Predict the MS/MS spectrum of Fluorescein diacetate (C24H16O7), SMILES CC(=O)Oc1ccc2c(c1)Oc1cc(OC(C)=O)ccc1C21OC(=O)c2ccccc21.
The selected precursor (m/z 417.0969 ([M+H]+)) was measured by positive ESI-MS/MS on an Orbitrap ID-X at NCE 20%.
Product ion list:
strong (>30%): 333.0759 375.0863
medium (5-30%): 417.0973
weak (<5%): 119.0850
